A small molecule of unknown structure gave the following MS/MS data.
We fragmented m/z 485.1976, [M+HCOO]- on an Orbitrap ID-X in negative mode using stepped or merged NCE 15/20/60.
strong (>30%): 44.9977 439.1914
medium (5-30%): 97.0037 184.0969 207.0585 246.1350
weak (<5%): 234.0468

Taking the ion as [M+HCOO]-, the neutral mass is 485.1976 - 44.9982 = 440.1994 Da.
Accurate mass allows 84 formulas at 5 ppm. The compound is C22H28N6O2S (-0.1 ppm, 12 rings plus double bonds).
Proposed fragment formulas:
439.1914 C22H27N6O2S-, loss of formic acid from the adduct (CH2O2)
246.1350 C12H16N5O-, loss of C11H13NO3S
Fragmentation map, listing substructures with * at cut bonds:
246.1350 *n1nc2c(N3CC(C)CC(C)C3)nccn2c1=O
Formula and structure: C22H28N6O2S; CSc1ccc(CNC(=O)Cn2nc3c(N4CC(C)CC(C)C4)nccn3c2=O)cc1
